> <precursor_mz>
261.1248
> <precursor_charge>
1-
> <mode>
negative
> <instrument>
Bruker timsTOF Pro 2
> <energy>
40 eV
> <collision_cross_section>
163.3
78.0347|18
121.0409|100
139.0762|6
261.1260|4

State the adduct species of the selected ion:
[M-H]-
What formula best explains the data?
C14H18N2O3
What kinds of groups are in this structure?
carboxylic acid; amide; pyridine
What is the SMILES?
O=C(NC1CCCCCC1C(=O)O)c1ccncc1
Which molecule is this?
2-(pyridine-4-amido)cycloheptane-1-carboxylic acid
